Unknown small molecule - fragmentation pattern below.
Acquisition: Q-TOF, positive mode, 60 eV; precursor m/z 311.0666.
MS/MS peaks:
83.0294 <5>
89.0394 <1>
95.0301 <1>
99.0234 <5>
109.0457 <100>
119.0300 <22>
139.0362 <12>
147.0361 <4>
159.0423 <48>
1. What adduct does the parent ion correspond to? [M+H]+
2. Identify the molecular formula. C11H13F3N2O3S
3. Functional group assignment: amide; sulfonamide; benzene ring; trifluoromethyl
4. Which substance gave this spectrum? 2-[N-methyl-4-methyl-3-(trifluoromethyl)benzenesulfonamido]acetamide
5. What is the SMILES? Cc1ccc(S(=O)(=O)N(C)CC(N)=O)cc1C(F)(F)F
